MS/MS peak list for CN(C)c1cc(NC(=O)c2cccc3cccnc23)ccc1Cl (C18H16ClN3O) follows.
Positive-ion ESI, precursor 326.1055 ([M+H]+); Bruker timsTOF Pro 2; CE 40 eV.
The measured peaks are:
|m/z|Rel. Int.|annotation|
|---|---|---|
|128.050|12.5|C9H6N+|
|156.045|100.0|C10H6NO+|
|267.069|3.1||
|282.080|11.1|C16H13ClN3+|
|283.087|8.9||
Ion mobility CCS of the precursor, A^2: 178.7
